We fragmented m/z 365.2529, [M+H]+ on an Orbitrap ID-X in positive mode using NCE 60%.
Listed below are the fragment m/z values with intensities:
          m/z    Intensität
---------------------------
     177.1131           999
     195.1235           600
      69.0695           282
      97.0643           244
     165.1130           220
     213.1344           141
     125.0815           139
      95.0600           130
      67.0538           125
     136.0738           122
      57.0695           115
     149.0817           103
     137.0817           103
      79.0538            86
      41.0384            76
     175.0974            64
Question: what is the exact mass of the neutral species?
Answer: 364.2474
Question: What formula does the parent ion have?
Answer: C19H33N4O3+
Question: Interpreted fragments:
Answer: 195.1235 C9H15N4O+, 177.1131 C9H13N4+, 165.1130 C8H13N4+, 136.0738 C6H8N4+, 125.0815 C5H9N4+, 97.0643 C6H9O+, 69.0695 C5H9+, 67.0538 C5H7+
Question: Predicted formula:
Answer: C19H32N4O3
Question: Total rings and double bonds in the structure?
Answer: 6
Question: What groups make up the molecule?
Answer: aniline nitrogen, morpholine
Question: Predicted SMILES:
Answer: CC(C)Cn1c(C2CCCO2)nnc1N1CC(C)OC2(CCOCC2)C1
